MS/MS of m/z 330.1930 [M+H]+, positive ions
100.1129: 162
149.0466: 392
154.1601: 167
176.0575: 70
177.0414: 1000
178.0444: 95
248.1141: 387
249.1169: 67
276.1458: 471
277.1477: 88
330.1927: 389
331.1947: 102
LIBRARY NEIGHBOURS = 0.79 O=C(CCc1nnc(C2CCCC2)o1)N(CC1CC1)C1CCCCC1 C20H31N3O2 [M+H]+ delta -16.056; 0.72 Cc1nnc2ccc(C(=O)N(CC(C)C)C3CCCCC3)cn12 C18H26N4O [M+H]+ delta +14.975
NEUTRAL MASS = 329.1852
FORMULA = C17H23N5O2
PRECURSOR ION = C17H24N5O2+
FRAGMENTS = 276.1458 C13H18N5O2+, 248.1141 C11H14N5O2+, 177.0414 C7H5N4O2+, 176.0575 C7H6N5O+, 154.1601 C10H20N+, 149.0466 C6H5N4O+, 100.1129 C6H14N+
RDBE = 9
SMILES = O=C(Cn1ncn2nccc2c1=O)N(CC1CC1)C1CCCCC1
NAME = N-cyclohexyl-N-(cyclopropylmethyl)-2-{4-oxo-4H,5H-pyrazolo[1,5-d][1,2,4]triazin-5-yl}acetamide
INSTRUMENT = Bruker timsTOF Pro 2
COLLISION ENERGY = 20 eV
CCS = 178.7
